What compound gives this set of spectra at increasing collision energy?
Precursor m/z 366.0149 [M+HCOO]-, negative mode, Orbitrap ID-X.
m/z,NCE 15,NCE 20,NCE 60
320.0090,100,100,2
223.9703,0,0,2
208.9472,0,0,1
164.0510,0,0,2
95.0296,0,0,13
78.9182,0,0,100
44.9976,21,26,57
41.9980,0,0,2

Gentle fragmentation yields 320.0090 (C15H12BrFNO-) as the main ion, while stronger fragmentation makes 78.9182 (Br-) the main ion.
Question: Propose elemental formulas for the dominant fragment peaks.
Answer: 320.0090 C15H12BrFNO-; 95.0296 C6H4F-; 78.9182 Br-
Question: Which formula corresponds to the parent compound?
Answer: C15H13BrFNO
Question: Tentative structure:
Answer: CC(NC(=O)c1ccc(F)cc1)c1ccc(Br)cc1
